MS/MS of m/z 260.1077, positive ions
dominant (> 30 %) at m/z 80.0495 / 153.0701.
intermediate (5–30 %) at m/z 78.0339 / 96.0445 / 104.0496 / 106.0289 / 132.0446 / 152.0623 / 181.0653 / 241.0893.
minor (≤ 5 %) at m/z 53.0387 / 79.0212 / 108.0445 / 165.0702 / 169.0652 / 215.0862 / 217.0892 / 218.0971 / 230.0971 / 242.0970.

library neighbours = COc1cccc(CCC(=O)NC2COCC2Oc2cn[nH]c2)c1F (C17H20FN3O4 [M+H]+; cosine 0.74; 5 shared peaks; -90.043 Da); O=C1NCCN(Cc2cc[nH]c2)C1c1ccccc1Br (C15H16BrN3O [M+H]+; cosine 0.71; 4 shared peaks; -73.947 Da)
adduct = [M+H]+
formula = C18H13NO
fragments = 153.0701 C12H9+; 132.0446 C8H6NO+; 80.0495 C5H6N+
smiles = O=C(C=Cc1ccc2ccccc2c1)c1cccnc1
instrument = Orbitrap ID-X
collision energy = NCE 60
